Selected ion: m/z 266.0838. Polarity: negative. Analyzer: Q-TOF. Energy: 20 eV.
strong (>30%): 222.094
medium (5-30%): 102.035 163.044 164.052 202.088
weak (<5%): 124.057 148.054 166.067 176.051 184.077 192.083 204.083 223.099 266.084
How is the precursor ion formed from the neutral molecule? [M-H]-. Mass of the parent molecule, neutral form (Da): 267.0907. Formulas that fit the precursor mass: C13H14FNO4 (+1.5 ppm), C11H16F3NOS (+2.3 ppm), C8H15ClFN5O2 (+4.7 ppm); 20 CHNOPSFCl formulas within 10 ppm. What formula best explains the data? C13H14FNO4. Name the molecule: 2-[2-fluoro-4-(oxolane-2-amido)phenyl]acetic acid. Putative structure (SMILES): O=C(O)Cc1ccc(NC(=O)C2CCCO2)cc1F.
